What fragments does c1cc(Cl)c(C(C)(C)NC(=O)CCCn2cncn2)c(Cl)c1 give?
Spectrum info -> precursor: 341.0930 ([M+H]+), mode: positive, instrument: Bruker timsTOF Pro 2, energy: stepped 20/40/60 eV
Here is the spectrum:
strong (>30%): 86.0602 [C4H8NO+]
medium (5-30%): 158.9768 272.0610 [C13H16Cl2NO+]
weak (<5%): 138.0665 [C6H8N3O+] 155.0934 [C6H11N4O+] 341.0931 [C15H19Cl2N4O+]
